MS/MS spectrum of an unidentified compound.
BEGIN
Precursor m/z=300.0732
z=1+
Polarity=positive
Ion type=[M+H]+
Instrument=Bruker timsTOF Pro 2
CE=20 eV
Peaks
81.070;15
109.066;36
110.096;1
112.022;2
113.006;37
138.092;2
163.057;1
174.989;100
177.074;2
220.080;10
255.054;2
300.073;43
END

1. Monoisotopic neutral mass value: 299.0650
2. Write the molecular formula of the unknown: C13H17NO3S2
3. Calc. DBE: 6
4. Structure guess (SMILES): CS(=O)(=O)c1ccc(CNC(=O)C2CC2C2CC2)s1
5. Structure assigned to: (1R,2S)-N-[(5-methanesulfonylthiophen-2-yl)methyl]-[1,1'-bi(cyclopropane)]-2-carboxamide
